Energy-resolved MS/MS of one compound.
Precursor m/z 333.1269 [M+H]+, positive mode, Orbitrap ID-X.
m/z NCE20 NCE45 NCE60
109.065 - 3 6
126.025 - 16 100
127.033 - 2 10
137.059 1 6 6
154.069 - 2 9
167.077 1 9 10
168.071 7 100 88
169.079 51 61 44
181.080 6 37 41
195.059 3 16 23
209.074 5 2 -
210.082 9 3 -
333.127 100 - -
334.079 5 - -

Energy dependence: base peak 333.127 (C17H21N2O3S+) at low CE -> 126.025 (C5H6N2S+) at high CE.
{"formula": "C17H20N2O3S", "smiles": "COc1ccc(OCC(=O)Nc2nc3c(s2)CC(C)CC3)cc1", "name": "2-(4-methoxyphenoxy)-N-(6-methyl-4,5,6,7-tetrahydro-1,3-benzothiazol-2-yl)acetamide"}
